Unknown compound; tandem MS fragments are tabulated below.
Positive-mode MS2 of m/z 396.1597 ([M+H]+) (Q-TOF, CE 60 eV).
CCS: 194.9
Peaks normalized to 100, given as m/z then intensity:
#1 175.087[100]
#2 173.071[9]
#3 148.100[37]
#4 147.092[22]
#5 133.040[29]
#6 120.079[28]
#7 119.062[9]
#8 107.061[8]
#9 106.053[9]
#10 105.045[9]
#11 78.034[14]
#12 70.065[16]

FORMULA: C21H22ClN5O
SMILES: CCc1c(NC(=O)c2ccc(N3CCCC3)nc2)cnn1-c1ccccc1Cl
